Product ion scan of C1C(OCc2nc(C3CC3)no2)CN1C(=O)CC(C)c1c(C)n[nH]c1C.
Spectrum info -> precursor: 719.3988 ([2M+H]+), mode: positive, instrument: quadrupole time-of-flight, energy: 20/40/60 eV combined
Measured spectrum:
strong (>30%): 360.204 [C18H26N5O3+]
medium (5-30%): 123.092 [C7H11N2+]
weak (<5%): 168.114 [C8H14N3O+] 196.107 [C9H14N3O2+] 238.119 [C11H16N3O3+]
CCS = 258.2
